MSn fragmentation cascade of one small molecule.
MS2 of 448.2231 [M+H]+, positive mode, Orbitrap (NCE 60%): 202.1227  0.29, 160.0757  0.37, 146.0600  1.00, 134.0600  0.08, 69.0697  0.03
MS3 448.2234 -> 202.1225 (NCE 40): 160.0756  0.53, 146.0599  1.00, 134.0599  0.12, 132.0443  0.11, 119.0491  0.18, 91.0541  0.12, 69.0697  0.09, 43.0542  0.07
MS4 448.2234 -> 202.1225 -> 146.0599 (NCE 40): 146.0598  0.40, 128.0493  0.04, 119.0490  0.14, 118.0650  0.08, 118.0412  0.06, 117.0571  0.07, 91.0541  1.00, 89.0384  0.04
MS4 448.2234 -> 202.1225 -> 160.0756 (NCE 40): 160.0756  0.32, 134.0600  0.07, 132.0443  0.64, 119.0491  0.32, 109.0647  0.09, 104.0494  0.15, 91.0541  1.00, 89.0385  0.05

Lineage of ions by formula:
C26H30N3O4+ -(C13H14N2O3)-> C13H16NO+ -(C4H8)-> C9H8NO+
C26H30N3O4+ -(C13H14N2O3)-> C13H16NO+ -(C3H6)-> C10H10NO+
{"formula": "C26H29N3O4", "smiles": "COC(=O)C(Cc1c[nH]c2ccccc12)NC(=O)C(CC(C)C)N1Cc2ccccc2C1=O", "name": "EiM08-03966"}
